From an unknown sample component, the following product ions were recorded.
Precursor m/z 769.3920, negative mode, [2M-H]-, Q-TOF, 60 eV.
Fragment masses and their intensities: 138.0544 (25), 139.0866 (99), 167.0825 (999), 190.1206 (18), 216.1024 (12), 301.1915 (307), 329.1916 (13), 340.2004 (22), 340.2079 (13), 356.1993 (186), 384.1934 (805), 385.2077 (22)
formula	C21H27N3O4
smiles	C1CC(c2cc(O)no2)CCN1C(=O)C(c1ccccc1)N1CCC(O)CC1
